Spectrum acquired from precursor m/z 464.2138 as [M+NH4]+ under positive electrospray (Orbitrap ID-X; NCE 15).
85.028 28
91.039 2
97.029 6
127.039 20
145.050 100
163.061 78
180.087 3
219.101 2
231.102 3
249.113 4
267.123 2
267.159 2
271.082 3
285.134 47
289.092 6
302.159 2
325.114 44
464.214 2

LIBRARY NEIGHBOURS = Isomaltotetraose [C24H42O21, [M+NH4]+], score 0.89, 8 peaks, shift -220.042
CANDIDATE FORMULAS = C28H28FO2P (-2.5 ppm), C20H30O11 (+2.6 ppm), C29H28ClFO (-2.9 ppm); 102 CHNOPSFCl formulas within 5 ppm
FORMULA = C20H30O11
FRAGMENTS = 325.114 C12H21O10+; 285.134 C14H21O6+; 163.061 C6H11O5+; 145.050 C6H9O4+; 85.028 C4H5O2+
SMILES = OCC1OC(OC2C(OCCc3ccccc3)OC(CO)C(O)C2O)C(O)C(O)C1O
NAME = Phenethyl sophoroside
